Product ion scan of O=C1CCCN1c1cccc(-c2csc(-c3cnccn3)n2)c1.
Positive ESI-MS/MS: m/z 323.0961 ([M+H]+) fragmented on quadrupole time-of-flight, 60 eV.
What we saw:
- [106.0657,0.36] [C7H8N+]
- [117.0577,0.31] [C8H7N+]
- [118.0653,0.54] [C8H8N+]
- [130.0656,1.00] [C9H8N+]
- [134.0188,0.65]
- [156.0813,0.44]
- [162.0379,0.69] [C9H8NS+]
- [167.0735,0.27]
